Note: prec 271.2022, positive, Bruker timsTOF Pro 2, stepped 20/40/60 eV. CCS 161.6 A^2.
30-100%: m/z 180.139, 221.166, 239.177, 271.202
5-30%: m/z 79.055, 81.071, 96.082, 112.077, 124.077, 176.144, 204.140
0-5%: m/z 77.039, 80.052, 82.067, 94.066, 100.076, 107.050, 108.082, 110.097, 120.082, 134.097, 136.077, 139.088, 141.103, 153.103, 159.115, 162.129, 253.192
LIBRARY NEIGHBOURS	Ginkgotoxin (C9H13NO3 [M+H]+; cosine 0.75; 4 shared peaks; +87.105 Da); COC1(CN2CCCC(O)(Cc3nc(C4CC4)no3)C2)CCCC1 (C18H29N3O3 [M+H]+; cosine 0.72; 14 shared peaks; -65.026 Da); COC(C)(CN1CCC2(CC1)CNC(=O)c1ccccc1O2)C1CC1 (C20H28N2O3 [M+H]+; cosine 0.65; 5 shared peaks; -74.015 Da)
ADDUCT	[M+H]+
CANDIDATE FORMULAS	C14H26N2O3 (+2.1 ppm), C12H23FN6 (-7.0 ppm), C7H23FN8O2 (+7.9 ppm); 4 CHNOPSFCl formulas within 10 ppm
FORMULA	C14H26N2O3
PRECURSOR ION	C14H27N2O3+
FRAGMENTS	239.177 C13H23N2O2+, 221.166 C13H21N2O+, 180.139 C11H18NO+, 176.144 C12H18N+, 124.077 C7H10NO+, 112.077 C6H10NO+, 96.082 C6H10N+, 81.071 C6H9+
GROUPS	amide; alcohol; methoxy; tertiary amine; piperidine
SMILES	COC1(CN2CCCC(O)(CC(N)=O)C2)CCCC1
